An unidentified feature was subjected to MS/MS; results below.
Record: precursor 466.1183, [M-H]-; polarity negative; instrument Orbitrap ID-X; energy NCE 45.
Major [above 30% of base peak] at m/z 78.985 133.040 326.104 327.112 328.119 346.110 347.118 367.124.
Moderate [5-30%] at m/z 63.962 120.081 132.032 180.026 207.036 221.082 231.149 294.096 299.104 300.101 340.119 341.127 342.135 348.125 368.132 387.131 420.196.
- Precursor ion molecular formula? C20H19F3N5O3S-
- State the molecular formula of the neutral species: C20H20F3N5O3S
- Does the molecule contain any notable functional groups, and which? phenol, aniline nitrogen, sulfonamide, benzene ring, pyrimidine, trifluoromethyl
- Output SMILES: CN(c1cccc(CNc2nc(Nc3ccc(O)cc3)ncc2C(F)(F)F)c1)S(C)(=O)=O
